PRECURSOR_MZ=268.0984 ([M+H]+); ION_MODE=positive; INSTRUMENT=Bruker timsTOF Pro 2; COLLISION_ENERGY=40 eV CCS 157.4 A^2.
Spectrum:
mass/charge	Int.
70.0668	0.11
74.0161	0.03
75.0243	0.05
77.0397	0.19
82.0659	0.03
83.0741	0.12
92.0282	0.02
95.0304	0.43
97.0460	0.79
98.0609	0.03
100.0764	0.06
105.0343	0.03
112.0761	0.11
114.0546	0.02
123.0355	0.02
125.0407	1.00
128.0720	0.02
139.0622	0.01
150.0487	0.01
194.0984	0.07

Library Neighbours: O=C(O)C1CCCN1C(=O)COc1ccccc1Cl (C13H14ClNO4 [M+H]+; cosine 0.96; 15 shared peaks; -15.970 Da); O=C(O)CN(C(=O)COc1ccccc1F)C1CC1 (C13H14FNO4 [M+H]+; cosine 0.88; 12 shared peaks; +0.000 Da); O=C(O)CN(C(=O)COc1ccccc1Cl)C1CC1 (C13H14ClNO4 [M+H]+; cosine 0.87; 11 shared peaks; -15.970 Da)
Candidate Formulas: C13H14FNO4 (+1.6 ppm), C10H19Cl2N3O (+2.3 ppm), C10H15F2NO5 (-2.6 ppm), C7H18N5O2PS (-2.8 ppm), C14H10FN5 (-3.4 ppm); 20 CHNOPSFCl formulas within 10 ppm
Formula: C13H14FNO4
Diagnostic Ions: 70.0668 = pyrrolinium (proline/pyrrolidine immonium)
Smiles: O=C(O)C1CCCN1C(=O)COc1ccccc1F
